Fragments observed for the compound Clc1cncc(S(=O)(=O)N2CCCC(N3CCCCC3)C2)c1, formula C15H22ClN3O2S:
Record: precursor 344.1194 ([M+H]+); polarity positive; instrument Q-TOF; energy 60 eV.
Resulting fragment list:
75.011;2|76.019;13|82.066;3|83.073;5|
84.081;3|84.984;3|111.996;100|124.113;5
Collision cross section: 175.9
